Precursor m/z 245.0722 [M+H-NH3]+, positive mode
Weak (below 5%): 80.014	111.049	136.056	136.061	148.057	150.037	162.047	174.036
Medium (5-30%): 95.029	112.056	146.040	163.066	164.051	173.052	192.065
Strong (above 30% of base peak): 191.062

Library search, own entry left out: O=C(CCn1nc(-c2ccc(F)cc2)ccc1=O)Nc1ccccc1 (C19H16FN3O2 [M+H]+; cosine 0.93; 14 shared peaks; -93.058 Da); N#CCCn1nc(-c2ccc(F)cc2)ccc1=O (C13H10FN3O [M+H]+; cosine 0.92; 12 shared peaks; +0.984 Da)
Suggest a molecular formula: C13H12FN3O2
Annotated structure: NC(=O)CCn1nc(-c2ccc(F)cc2)ccc1=O
MS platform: Bruker timsTOF Pro 2
Energy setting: 40 eV
Collision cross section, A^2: 149.5
